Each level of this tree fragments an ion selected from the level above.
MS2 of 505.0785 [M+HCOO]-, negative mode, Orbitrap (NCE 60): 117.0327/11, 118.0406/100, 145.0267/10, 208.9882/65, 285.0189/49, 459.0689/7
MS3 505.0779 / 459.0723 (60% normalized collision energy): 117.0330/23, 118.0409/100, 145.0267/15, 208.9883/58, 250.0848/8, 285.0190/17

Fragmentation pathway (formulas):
C22H16F3N4O5S-, minus CH2O2 gives C21H14F3N4O3S-
Q: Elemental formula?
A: C21H15F3N4O3S
Q: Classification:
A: Benzenoids > Benzene and substituted derivatives > Trifluoromethylbenzenes
Q: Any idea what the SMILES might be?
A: O=C(NCc1ccc(S(=O)(=O)c2cccc(C(F)(F)F)c2)cc1)c1cnc2[nH]ncc2c1
